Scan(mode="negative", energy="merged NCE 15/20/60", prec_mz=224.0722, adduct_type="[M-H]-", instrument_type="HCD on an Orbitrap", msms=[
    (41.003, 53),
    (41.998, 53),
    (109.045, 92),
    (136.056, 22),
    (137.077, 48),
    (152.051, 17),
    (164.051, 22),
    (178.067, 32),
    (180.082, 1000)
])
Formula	C11H12FNO3
Smiles	CC(=O)NC(C(=O)O)c1ccc(F)c(C)c1
